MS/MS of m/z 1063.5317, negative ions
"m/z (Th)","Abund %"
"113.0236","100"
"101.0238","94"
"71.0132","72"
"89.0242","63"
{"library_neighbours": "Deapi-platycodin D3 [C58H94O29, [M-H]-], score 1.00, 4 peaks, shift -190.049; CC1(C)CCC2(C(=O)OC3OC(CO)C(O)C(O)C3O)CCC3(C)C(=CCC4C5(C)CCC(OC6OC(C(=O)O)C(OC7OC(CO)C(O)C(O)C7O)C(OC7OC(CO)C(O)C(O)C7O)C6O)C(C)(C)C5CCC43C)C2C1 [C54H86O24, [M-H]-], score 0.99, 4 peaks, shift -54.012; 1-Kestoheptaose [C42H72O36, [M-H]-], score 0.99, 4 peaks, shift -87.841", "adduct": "[M-H]-", "formula": "C51H84O23", "np_class": "Terpenoids; Steroids", "smiles": "CC(CCC1(O)OC2CC3C4CC=C5CC(OC6OC(CO)C(O)C(OC7OC(CO)C(O)C(O)C7O)C6OC6OC(C)C(O)C(O)C6O)CCC5(C)C4CCC3(C)C2C1C)COC1OC(CO)C(O)C(O)C1O", "name": "Protogracillin", "main_genus": "Dioscorea", "instrument": "Orbitrap ID-X", "collision_energy": "NCE 45%"}
